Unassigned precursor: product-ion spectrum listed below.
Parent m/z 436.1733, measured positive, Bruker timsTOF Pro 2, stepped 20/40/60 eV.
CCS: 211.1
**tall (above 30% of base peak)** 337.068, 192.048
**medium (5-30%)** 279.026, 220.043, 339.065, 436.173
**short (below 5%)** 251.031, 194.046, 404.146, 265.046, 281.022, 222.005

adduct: [M+H]+
formula: C21H29N3O3S2
groups: amide, methoxy, thioether, thiophene, pyrimidine
smiles: COCCn1c(SCC(=O)NC2CCCCC2)nc2sc3c(c2c1=O)CCCC3
